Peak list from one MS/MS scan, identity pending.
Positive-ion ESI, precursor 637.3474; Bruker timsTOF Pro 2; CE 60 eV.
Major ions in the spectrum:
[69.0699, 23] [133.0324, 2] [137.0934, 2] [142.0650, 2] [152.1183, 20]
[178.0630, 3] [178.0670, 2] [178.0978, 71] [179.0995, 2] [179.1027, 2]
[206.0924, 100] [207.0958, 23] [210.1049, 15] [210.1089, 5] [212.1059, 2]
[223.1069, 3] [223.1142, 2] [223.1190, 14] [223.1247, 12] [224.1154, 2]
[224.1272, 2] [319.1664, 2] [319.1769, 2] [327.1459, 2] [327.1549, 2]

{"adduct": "[2M+H]+", "formula": "C16H22N4O3", "smiles": "C1(C(=O)NCCCn2c(=O)c(C#N)cn(CC)c2=O)CCCC1"}
